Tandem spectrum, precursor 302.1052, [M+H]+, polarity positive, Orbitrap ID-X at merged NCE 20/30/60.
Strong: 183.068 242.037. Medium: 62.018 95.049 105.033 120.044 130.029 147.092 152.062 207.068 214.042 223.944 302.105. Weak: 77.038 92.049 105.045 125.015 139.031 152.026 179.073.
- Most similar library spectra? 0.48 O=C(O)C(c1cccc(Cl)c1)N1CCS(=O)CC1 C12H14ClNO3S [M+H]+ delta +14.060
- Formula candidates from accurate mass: C16H16ClN3O (-0.9 ppm), C8H20ClN5O3S (+1.3 ppm), C10H17F2NO7 (+2.0 ppm), C12H17FN3O3P (-4.1 ppm), C9H13ClFN9 (+4.2 ppm); 15 CHNOPSFCl formulas within 5 ppm
- Elemental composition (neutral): C16H16ClN3O
- Which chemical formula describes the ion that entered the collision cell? C16H17ClN3O+
- Which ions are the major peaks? 242.037 C14H9ClNO+, 183.068 C9H12ClN2+, 147.092 C9H11N2+, 130.029 C8H4NO+, 120.044 C7H6NO+
- Canonical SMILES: N1(C)C(=O)c2ccccc2NC(c2ccccc2Cl)N1C
